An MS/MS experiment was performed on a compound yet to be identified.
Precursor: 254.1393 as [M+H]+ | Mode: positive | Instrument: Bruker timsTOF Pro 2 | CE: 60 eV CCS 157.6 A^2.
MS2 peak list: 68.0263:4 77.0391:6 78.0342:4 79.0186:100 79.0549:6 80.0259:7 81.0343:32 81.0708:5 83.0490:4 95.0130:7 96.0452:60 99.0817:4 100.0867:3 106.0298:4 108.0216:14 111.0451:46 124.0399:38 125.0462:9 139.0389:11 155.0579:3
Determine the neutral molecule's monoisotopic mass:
253.1314
Q: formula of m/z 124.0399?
C6H6NO2+
Interpret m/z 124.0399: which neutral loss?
C7H14O2
Elemental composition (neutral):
C13H19NO4
Note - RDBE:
5
Which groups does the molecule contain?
amide, methoxy, furan
Output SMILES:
COCc1ccc(C(=O)NC2(C)CCCOC2)o1
State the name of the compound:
5-(methoxymethyl)-N-(3-methyloxan-3-yl)furan-2-carboxamide
